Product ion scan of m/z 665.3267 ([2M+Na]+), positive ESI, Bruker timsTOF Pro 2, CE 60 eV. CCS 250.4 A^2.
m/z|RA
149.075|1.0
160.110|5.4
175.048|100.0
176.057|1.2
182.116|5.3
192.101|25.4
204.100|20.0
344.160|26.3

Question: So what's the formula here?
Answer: C16H23N3O4
Question: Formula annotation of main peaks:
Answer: 204.100 C10H15NNaO2+, 192.101 C11H14NO2+, 175.048 C7H8N2NaO2+
Question: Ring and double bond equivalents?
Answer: 7
Question: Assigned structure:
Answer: Cc1cc(NC(=O)CCN2C(C(=O)O)CC3CCCCC32)no1
